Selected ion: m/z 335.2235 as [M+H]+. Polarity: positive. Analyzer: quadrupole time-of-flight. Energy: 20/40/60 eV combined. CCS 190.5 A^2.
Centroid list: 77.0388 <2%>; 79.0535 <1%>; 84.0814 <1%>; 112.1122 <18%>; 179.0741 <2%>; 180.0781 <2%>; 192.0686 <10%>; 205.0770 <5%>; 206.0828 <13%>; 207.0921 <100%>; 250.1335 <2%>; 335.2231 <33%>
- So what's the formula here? C21H26N4
- Structure, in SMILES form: CCN1CCC(NCc2ccc(-n3cnc4ccccc43)cc2)CC1
